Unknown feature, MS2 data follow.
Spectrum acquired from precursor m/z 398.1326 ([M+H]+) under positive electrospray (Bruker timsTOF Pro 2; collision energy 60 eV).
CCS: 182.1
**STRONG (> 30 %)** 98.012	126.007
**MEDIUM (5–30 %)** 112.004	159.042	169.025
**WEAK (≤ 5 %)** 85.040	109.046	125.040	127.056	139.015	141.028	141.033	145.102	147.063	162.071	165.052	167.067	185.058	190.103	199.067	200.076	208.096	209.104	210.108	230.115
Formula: C18H18F3N3O4
Groups: amide, methoxy, benzene ring, piperidine, pyrimidine, trifluoromethyl
Smiles: N1(C(=O)c2[nH]c(=O)[nH]c(=O)c2OC)CCCC(c2cccc(C(F)(F)F)c2)C1
